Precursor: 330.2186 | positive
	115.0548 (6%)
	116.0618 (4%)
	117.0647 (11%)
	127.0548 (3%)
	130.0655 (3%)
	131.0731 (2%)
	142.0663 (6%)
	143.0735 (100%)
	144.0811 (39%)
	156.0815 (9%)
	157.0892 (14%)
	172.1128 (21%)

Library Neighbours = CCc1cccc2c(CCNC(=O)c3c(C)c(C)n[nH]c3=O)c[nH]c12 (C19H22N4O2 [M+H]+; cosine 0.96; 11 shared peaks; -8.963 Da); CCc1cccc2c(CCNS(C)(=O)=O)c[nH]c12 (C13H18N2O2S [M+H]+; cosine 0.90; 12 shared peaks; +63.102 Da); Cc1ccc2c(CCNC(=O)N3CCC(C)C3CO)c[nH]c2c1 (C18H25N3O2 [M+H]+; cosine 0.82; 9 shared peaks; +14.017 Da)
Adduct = [M+H]+
Formula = C19H27N3O2
Fragments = 172.1128 C12H14N+; 157.0892 C11H11N+; 156.0815 C11H10N+; 144.0811 C10H10N+; 143.0735 C10H9N+; 142.0663 C10H8N+; 130.0655 C9H8N+; 115.0548 C9H7+
Smiles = CCc1cccc2c(CCNC(=O)NC3CCC(O)CC3)c[nH]c12
Instrument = Bruker timsTOF Pro 2
Collision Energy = 60 eV
Ccs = 181.7
